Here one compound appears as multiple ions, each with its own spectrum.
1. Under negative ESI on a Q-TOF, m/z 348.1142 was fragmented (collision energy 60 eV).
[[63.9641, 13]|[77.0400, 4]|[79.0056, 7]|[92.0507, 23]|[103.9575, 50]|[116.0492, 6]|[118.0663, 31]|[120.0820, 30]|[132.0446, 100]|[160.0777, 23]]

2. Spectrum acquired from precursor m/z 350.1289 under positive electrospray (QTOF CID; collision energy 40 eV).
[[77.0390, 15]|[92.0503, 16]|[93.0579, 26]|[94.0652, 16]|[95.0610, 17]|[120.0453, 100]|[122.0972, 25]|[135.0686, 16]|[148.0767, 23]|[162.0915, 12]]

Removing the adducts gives 349.1215 from 348.1142 as [M-H]-; 349.1216 from 350.1289 as [M+H]+.
1. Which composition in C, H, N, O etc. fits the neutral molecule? C15H19N5O3S
2. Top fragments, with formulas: from the [M-H]- precursor, 132.0446 C8H6NO-; 120.0820 C8H10N-; 118.0663 C8H8N-; 103.9575 C2O3S-; 92.0507 C6H6N-
3. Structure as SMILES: C(C(=O)N(CC)c1ccccc1)S(=O)(=O)Cc1nnnn1C1CC1
